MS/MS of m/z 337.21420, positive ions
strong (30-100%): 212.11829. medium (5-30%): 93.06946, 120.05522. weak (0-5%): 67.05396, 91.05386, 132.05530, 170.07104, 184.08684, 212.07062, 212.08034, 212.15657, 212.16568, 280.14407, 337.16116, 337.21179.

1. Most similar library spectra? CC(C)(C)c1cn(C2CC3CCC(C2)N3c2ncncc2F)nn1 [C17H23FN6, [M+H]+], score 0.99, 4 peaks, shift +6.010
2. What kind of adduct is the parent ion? [M+H]+
3. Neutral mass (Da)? 336.2062
4. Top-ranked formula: C19H24N6
5. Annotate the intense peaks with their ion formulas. 212.11829 C13H14N3+; 120.05522 C6H6N3+; 93.06946 C7H9+
6. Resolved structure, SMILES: n1nn(C2CC3CCC(C2)N3c2cccc(C#N)n2)cc1C(C)(C)C
7. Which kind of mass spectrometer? Orbitrap ID-X
8. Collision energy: 30% (normalized)
